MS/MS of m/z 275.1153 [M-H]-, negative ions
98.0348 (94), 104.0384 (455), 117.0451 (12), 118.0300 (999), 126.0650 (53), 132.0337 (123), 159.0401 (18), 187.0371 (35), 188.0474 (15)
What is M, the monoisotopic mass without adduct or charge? 276.1222
Give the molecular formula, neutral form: C13H16N4O3
Major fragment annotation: 132.0337 C7H4N2O-; 98.0348 C3H4N3O-
Structure, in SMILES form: CCNC(=O)CNc1nc(-c2cccc(OC)c2)no1
Instrument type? Bruker timsTOF Pro 2
Collision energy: 60 eV
CCS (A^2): 171.7
